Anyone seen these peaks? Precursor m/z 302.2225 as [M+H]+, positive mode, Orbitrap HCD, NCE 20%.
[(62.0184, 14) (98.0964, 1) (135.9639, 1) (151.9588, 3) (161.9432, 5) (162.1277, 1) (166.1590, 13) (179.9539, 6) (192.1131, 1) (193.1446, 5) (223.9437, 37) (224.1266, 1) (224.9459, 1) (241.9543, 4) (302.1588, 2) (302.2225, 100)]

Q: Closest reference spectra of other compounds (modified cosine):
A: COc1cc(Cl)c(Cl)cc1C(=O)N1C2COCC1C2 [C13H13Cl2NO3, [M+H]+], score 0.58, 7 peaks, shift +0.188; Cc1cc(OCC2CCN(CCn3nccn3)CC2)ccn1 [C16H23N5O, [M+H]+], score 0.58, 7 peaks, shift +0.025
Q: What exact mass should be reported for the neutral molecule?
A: 301.2154
Q: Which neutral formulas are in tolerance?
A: C18H27N3O (-0.6 ppm), C8H25F2N9O (+0.7 ppm), C11H24FN9 (+4.5 ppm); 5 CHNOPSFCl formulas within 5 ppm
Q: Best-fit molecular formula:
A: C18H27N3O
Q: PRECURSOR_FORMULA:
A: C18H28N3O+
Q: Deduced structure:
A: O=c1ccc(C2CC2)nn1CC1CCN(C2CCCC2)CC1
